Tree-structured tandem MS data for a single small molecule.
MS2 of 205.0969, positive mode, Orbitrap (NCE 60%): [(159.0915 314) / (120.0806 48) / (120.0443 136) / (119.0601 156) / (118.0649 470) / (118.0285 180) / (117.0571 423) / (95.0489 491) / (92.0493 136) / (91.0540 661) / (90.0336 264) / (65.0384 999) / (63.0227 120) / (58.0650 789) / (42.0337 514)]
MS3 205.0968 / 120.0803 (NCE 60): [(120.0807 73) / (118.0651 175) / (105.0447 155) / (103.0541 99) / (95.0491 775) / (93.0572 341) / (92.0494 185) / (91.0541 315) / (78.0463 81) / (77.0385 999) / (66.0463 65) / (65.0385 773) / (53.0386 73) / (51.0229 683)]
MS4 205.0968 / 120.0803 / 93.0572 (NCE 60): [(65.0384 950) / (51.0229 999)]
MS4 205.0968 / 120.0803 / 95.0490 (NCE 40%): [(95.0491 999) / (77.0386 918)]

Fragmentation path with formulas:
C11H13N2O2+, minus C3H3NO2 gives C8H10N+, minus C2H3 gives C6H7N+
ADDUCT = [M+H]+
FORMULA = C11H12N2O2
SMILES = CC1=NN(c2ccc(C(=O)O)cc2)CC1
